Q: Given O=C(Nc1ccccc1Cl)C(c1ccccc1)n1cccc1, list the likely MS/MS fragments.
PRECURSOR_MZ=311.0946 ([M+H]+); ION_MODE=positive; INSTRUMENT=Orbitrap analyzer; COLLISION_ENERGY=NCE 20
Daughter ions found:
**MAJOR (above 30% of base peak)** 156.081 [C11H10N+]; 166.005 [C8H5ClNO+]
**MODERATE (5-30%)** 311.096 [C18H16ClN2O+]; 244.053 [C14H11ClNO+]; 216.058 [C13H11ClN+]
